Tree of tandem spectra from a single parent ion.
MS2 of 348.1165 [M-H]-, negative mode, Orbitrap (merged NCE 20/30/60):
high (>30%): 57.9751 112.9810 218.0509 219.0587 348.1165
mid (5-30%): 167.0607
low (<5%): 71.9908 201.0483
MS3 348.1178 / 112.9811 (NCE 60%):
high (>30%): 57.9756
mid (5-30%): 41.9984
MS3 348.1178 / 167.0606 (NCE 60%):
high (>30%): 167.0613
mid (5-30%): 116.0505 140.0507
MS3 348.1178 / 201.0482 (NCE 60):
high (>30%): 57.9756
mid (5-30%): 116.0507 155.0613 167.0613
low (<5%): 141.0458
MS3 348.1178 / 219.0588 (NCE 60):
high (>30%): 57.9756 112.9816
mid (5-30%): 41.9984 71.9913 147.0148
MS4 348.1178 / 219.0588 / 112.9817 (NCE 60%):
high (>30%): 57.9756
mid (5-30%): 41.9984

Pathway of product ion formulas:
C20H18N3OS-, minus C17H17N gives C3HN2OS-
C20H18N3OS-, minus C9H11NOS gives C11H7N2-
C20H18N3OS-, minus C9H9NO gives C11H9N2S-
C20H18N3OS-, minus C9H7N gives C11H11N2OS-, minus C8H10 gives C3HN2OS-
Which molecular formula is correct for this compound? C20H19N3OS
Translate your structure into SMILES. CC(c1ccccc1)N1C(=O)C(Cc2c[nH]c3ccccc23)NC1=S
Assigned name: 5-(1H-indol-3-ylmethyl)-3-(1-phenylethyl)-2-thioxo-4-imidazolidinone
